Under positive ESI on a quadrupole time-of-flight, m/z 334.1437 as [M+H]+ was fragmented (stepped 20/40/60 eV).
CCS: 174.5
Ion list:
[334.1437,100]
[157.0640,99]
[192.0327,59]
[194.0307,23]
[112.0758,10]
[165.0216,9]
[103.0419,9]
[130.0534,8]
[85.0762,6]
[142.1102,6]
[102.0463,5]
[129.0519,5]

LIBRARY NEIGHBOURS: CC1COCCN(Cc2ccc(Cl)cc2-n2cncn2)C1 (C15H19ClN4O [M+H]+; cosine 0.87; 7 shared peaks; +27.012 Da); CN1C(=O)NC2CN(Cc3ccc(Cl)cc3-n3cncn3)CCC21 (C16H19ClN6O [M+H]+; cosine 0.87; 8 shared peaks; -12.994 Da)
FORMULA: C16H20ClN5O
FRAGMENTS: 192.0327 C9H7ClN3+, 112.0758 C6H10NO+, 103.0419 C7H5N+, 85.0762 C4H9N2+
RDBE: 9
GROUPS: tertiary amine; benzene ring; morpholine; pyrrolidine; aryl chloride
NAME: 1-(2-{[(4aS,7aR)-4-methyl-octahydropyrrolo[3,4-b][1,4]oxazin-6-yl]methyl}-5-chlorophenyl)-1H-1,2,4-triazole
SMILES: CN1CCOC2CN(Cc3ccc(Cl)cc3-n3cncn3)CC21
